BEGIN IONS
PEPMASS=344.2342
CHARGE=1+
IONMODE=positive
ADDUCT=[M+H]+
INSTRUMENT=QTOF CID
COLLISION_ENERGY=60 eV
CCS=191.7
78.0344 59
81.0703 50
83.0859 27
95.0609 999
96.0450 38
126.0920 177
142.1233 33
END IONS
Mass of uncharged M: 343.2260
Ion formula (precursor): C20H30N3O2+
Which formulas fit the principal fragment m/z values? 126.0920 C7H12NO+; 95.0609 C5H7N2+; 78.0344 C5H4N+
Calculated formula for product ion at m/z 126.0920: C7H12NO+
Which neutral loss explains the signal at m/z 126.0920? C13H18N2O
Which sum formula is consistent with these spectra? C20H29N3O2
Index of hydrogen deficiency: 8
Groups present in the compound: amide; pyridine
SMILES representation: O=C(CC1CCCCC1)NC1CCC(C(=O)Nc2ccncc2)CC1
